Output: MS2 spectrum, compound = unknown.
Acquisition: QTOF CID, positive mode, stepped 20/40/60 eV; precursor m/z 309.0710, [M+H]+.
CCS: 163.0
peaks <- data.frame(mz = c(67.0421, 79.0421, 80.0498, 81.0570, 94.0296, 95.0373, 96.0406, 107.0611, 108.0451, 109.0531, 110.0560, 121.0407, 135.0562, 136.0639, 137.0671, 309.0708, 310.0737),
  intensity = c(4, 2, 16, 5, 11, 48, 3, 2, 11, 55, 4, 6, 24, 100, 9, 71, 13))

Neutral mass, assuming [M+H]+: 309.0710 - 1.0073 = 308.0637 Da.
For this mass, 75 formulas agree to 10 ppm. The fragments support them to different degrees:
C8H13ClN6O5 +0.4 ppm, 96%
C11H14F2N2O4S -1.7 ppm, 96%
C14H13FN2O3S +2.1 ppm, 96%
C13H12N2O7 -2.4 ppm, 93%
C9H14ClFN6OS +4.8 ppm, 96%
Both C14H13FN2O3S and C8H13ClN6O5 account for the product ions equally. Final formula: C14H13FN2O3S (+2.1 ppm, RDBE 9).
Subformula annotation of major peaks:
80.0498 C5H6N+, loss of C9H8FNO3S
67.0421 C4H5N+, loss of C10H9FNO3S
Assign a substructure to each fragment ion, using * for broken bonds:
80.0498 *c1cccnc1*
Record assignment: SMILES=Cc1ccc(F)cc1S(=O)(=O)N1CCOc2ncccc21; formula=C14H13FN2O3S
